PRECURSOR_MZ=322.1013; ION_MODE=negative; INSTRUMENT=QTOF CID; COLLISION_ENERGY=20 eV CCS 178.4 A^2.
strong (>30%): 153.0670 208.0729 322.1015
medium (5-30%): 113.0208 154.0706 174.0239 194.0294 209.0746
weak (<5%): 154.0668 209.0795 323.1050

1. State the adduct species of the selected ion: [M-H]-
2. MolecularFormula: C15H15F2N3O3
3. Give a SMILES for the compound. O=C(NCc1nnc(C2CCCOC2)o1)c1cccc(F)c1F
